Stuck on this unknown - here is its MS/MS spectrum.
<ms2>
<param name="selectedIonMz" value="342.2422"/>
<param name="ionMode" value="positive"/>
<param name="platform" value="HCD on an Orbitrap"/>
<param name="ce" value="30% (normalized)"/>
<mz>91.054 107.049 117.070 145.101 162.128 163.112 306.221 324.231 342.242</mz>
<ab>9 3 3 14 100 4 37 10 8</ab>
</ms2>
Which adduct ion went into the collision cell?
[M+H]+
What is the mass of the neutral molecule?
341.2355
What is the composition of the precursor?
C22H32NO2+
Which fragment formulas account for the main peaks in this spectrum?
324.231 C22H30NO+; 306.221 C22H28N+; 162.128 C11H16N+; 145.101 C11H13+; 91.054 C7H7+
Peak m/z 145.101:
C11H13+
What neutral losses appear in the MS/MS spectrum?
H2O (water) to 324.231; H4O2 (two waters) to 306.221
Are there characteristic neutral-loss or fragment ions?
91.054 = benzyl/tropylium
Elemental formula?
C22H31NO2
Unsaturation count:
8
Functional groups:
alcohol; secondary amine; benzene ring
Annotated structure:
CCCC(NC(CCC)C(O)c1ccccc1)C(O)c1ccccc1
